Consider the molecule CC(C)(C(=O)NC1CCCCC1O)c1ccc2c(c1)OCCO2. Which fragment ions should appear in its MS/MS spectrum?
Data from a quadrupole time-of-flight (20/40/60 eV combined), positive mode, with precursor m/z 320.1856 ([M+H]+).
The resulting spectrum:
98.097 ... 6 "C6H12N+"
105.071 ... 2 "C8H9+"
136.053 ... 3 "C8H8O2+"
137.060 ... 5 "C8H9O2+"
149.061 ... 28 "C9H9O2+"
177.092 ... 100 "C11H13O2+"
302.176 ... 6 "C18H24NO3+"
320.187 ... 21 "C18H26NO4+"
